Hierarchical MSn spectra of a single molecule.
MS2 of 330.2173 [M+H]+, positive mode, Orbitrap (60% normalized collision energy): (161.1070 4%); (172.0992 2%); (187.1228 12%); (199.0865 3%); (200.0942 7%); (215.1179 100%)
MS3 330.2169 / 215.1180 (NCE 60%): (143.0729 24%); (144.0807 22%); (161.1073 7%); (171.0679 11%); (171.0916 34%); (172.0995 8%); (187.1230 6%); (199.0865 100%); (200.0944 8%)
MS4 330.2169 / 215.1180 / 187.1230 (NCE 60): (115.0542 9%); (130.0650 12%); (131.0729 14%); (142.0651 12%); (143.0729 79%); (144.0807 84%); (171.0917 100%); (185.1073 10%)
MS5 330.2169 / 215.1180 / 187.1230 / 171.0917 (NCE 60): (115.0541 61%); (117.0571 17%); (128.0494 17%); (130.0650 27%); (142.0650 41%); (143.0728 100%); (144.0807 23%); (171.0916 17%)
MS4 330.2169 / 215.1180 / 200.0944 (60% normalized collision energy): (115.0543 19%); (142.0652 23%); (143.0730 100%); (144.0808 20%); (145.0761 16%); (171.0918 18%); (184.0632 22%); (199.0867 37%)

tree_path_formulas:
C19H28N3O2+, minus C6H13NO gives C13H15N2O+, minus CO gives C12H15N2+, minus CH4 gives C11H11N2+
C19H28N3O2+, minus C6H13NO gives C13H15N2O+, minus CH3 gives C12H12N2O+
Determine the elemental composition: C19H27N3O2
What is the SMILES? Cc1[nH]c2ccc(N(C)C)cc2c(=O)c1CN1CC(C)OC(C)C1
What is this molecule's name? 6-(dimethylamino)-3-[(2,6-dimethyl-4-morpholinyl)methyl]-2-methyl-4-quinolinol
